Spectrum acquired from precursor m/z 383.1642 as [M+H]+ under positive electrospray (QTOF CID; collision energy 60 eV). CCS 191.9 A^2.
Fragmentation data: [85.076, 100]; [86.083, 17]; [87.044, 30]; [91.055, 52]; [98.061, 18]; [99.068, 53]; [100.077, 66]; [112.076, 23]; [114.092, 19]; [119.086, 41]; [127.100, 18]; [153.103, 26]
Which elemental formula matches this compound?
C18H26N2O5S
Functional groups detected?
carboxylic acid; amide; sulfonamide; benzene ring; piperazine
Inferred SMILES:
CC(C)c1ccc(S(=O)(=O)N2CCN(C(=O)CCCC(=O)O)CC2)cc1
What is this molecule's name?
5-oxo-5-{4-[4-(propan-2-yl)benzenesulfonyl]piperazin-1-yl}pentanoic acid
